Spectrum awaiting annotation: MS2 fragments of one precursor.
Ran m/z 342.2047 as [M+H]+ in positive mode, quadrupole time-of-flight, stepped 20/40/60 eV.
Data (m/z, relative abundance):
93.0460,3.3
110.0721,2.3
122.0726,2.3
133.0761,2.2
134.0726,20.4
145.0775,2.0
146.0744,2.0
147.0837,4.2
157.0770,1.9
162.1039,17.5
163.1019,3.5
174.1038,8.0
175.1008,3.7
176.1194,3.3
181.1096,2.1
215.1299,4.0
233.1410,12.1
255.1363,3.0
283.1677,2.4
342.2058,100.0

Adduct [M+H]+ -> M = 342.2047 - 1.0073 = 341.1974 Da
10 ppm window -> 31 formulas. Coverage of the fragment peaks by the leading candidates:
C14H24FN7O2 -0.4 ppm, 91%
C17H23N7O +3.0 ppm, 96%
C15H33FNO2PS +6.0 ppm, 96%
Tie-break: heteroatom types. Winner C17H23N7O (+3.0 ppm, RDBE 10); runner-up C15H33FNO2PS needs more element kinds.
Explained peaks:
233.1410 C12H17N4O+, loss of C5H7N3
215.1299 C12H15N4+, loss of C5H9N3O
175.1008 C9H11N4+, loss of C8H13N3O
174.1038 C10H12N3+, loss of C7H12N4O
162.1039 C9H12N3+, loss of C8H12N4O
134.0726 C7H8N3+, loss of C10H16N4O
93.0460 C5H5N2+, loss of C12H19N5O
Proposed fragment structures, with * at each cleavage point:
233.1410 *C1CCN(c2nc(C(=O)NC)nc(C)c2C)C1
175.1008 *N1CCC(Nc2ncc(C)cn2)C1
174.1038 *c1nc(C)c(C)c(N2CCC(*)C2)n1
162.1039 *CCC(C*)Nc1ncc(C)cn1
In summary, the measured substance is c1(C)cnc(NC2CCN(c3nc(C(=O)NC)nc(C)c3C)C2)nc1, of composition C17H23N7O.
